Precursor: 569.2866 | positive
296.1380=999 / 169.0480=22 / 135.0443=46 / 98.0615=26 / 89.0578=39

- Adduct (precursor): [2M+Na]+
- What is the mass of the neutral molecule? 273.1477
- Formula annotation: C15H19N3O2
- Identify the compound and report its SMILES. Cc1cccc2c(C(=O)N3CCCOC(C)C3)n[nH]c12
- Instrument: Bruker timsTOF Pro 2
- Energy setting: 60 eV
- CCS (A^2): 226.8
